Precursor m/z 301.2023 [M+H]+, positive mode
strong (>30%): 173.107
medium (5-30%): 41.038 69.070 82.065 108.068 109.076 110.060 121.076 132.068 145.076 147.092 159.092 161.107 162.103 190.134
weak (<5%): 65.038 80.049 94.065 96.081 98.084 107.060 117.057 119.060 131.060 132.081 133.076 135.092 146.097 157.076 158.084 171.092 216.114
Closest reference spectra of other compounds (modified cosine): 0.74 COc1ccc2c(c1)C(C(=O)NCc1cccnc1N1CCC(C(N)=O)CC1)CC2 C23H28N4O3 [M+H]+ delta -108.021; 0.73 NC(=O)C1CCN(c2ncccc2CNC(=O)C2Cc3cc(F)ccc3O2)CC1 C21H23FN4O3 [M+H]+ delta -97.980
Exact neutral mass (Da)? 300.1950
Formulas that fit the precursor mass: C17H24N4O (0.0 ppm), C9H26ClFN8 (-0.9 ppm), C14H25FN4O2 (-3.8 ppm), C12H24F4N4 (+4.4 ppm), C16H28O5 (+4.5 ppm); 6 CHNOPSFCl formulas within 5 ppm
Assigned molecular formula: C17H24N4O
Key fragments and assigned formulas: 173.107 C11H13N2+; 161.107 C10H13N2+; 147.092 C9H11N2+; 145.076 C9H9N2+; 132.068 C8H8N2+; 121.076 C7H9N2+; 110.060 C6H8NO+; 69.070 C5H9+
Please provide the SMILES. CC(NC(=O)N1Cc2cccnc2N2CCCC2C1)C1CC1
Instrument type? Orbitrap ID-X
CE: NCE 60
